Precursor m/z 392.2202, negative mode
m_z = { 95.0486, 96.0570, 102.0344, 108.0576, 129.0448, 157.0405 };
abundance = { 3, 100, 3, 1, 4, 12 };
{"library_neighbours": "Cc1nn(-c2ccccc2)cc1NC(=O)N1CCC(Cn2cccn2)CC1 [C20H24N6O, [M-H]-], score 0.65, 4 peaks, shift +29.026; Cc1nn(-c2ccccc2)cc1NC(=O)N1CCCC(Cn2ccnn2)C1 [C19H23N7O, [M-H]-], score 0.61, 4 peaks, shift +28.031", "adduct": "[M-H]-", "candidate_formulas": "C21H27N7O (-0.6 ppm), C15H32ClF4N5 (-1.9 ppm), C11H30F3N9OS (+7.3 ppm); 48 CHNOPSFCl formulas within 10 ppm", "formula": "C21H27N7O", "precursor_ion": "C21H26N7O-", "groups": "urea, benzene ring, piperidine, pyrazole", "smiles": "Cc1nc(C)n(CC2CCCN(C(=O)Nc3cn(-c4ccccc4)nc3C)C2)n1", "instrument": "Bruker timsTOF Pro 2", "collision_energy": "60 eV", "ccs": "206.1"}
